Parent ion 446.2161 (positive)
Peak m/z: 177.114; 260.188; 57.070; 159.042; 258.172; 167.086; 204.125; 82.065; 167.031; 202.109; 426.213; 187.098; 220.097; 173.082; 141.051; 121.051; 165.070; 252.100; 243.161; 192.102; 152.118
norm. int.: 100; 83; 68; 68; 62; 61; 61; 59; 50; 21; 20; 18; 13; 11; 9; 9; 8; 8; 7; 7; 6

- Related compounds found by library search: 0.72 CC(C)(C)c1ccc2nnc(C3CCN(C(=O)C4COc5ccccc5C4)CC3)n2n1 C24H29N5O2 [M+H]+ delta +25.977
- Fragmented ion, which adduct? [M+H]+
- Monoisotopic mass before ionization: 445.2089
- Formula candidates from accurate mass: C23H26F3N5O (-0.3 ppm), C17H34ClF2N5O2S (-0.4 ppm), C15H30F3N7O3S (+1.2 ppm), C20H33ClFN5OS (+2.2 ppm), C16H37FN5O2PS2 (-5.0 ppm); 62 CHNOPSFCl formulas within 5 ppm
- Chemical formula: C23H26F3N5O
- Give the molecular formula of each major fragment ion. 202.109 C10H12N5+; 177.114 C9H13N4+; 173.082 C9H9N4+; 167.031 C9H5F2O+; 159.042 C8H6F3+; 141.051 C8H7F2+; 82.065 C5H8N+; 57.070 C4H9+
- What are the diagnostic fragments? 57.070 = butyl cation
- Which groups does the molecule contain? amide; benzene ring; piperidine; trifluoromethyl
- 2D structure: CC(C)(C)c1ccc2nnc(C3CCN(C(=O)Cc4cccc(C(F)(F)F)c4)CC3)n2n1
- Instrument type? Orbitrap ID-X
- Energy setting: NCE 60%
